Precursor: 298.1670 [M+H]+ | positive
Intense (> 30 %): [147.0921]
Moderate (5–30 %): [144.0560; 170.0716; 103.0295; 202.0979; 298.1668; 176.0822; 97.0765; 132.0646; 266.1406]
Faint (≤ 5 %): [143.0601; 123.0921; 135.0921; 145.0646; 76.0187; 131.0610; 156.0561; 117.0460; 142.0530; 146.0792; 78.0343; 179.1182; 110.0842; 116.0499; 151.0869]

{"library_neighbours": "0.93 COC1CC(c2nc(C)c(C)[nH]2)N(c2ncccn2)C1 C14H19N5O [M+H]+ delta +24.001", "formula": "C16H19N5O", "precursor_ion": "C16H20N5O+", "smiles": "COC1CC(c2nc(C)c(C)[nH]2)N(c2ccc(C#N)cn2)C1", "name": "6-[(2S,4R)-2-(4,5-dimethyl-1H-imidazol-2-yl)-4-methoxypyrrolidin-1-yl]pyridine-3-carbonitrile", "instrument": "Bruker timsTOF Pro 2", "collision_energy": "stepped 20/40/60 eV"}
